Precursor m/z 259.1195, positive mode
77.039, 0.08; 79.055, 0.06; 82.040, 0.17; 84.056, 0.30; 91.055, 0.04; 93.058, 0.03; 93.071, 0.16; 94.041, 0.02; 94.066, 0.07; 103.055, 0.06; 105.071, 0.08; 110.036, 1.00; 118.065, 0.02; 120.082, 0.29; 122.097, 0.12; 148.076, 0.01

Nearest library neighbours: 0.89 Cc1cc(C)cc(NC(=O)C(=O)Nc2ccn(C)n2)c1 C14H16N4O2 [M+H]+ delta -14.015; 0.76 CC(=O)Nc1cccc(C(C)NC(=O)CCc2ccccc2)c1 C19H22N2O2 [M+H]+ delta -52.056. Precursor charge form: [M+H]+. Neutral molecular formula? C13H14N4O2. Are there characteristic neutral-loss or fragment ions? 91.055 = benzyl/tropylium; 77.039 = phenyl. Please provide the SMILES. CCc1ccc(NC(=O)C(=O)Nc2cc[nH]n2)cc1. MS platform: Bruker timsTOF Pro 2. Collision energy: 40 eV. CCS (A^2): 168.9.
